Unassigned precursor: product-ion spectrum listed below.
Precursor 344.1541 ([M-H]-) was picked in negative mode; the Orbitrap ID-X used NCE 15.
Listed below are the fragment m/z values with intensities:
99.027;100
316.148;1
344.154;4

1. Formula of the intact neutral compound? C17H23N5OS
2. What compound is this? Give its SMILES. CCCc1nnsc1C(=O)NCC1CCN(c2ccncc2)CC1
